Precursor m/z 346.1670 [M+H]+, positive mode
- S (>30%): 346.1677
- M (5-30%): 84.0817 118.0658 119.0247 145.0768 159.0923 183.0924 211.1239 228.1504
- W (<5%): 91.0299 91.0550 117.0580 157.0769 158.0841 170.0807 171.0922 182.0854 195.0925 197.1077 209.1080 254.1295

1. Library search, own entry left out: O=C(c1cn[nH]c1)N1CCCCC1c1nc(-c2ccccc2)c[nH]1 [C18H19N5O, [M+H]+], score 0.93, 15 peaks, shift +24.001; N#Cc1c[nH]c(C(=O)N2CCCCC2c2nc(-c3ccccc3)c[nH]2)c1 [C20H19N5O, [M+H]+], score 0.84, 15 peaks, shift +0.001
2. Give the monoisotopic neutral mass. 345.1590
3. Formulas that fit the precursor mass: C13H25F2NO7 (-0.5 ppm), C14H24ClF4N3 (+0.7 ppm), C20H19N5O (+2.2 ppm), C15H25FN3O3P (-5.9 ppm); 47 CHNOPSFCl formulas within 10 ppm
4. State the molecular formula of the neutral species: C20H19N5O
5. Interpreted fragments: 228.1504 C14H18N3+, 211.1239 C14H15N2+, 145.0768 C9H9N2+, 119.0247 C6H3N2O+, 84.0817 C5H10N+
6. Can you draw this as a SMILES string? C1CCCC(c2nc(-c3ccccc3)c[nH]2)N1C(=O)c1c[nH]c(C#N)c1
7. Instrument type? Bruker timsTOF Pro 2
8. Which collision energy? stepped 20/40/60 eV
9. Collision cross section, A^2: 191.7
